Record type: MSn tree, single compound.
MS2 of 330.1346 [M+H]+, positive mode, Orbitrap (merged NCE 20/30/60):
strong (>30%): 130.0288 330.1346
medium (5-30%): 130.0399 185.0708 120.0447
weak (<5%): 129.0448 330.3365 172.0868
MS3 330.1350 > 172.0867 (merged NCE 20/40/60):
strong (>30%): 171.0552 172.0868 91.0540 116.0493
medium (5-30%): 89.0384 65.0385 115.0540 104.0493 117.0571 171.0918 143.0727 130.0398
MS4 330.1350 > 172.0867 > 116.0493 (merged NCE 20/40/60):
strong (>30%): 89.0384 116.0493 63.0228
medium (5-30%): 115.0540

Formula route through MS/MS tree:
C19H16N5O+ -(C9H6N2O)-> C10H10N3+ -(C2H4N2)-> C8H6N+
FORMULA	C19H15N5O
SMILES	N#Cc1cccc(C(=O)N2CC(n3cc(-c4ccccc4)nn3)C2)c1
